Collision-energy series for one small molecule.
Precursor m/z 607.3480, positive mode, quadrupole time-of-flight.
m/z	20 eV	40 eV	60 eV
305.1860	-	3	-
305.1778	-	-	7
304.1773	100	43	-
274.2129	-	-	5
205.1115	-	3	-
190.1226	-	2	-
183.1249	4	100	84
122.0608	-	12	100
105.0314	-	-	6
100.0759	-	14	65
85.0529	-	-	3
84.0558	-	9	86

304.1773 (C15H22N5O2+) rules the low-energy spectrum, and 122.0608 (C7H8NO+) rules the high-energy one.
adduct: [2M+H]+
fragments: 304.1773 C15H22N5O2+; 183.1249 C8H15N4O+; 122.0608 C7H8NO+; 100.0759 C5H10NO+; 84.0558 C3H6N3+
formula: C15H21N5O2
smiles: COC1CC(c2nncn2C)N(C(=O)c2[nH]c(C)cc2C)C1
